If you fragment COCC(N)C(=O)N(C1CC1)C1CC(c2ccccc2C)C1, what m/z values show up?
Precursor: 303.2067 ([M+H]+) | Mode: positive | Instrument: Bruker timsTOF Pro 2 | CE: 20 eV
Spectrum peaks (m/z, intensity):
strong (>30%): 145.102 [C11H13+] 202.160 [C14H20N+]
medium (5-30%): 74.061 [C3H8NO+] 303.208 [C18H27N2O2+]
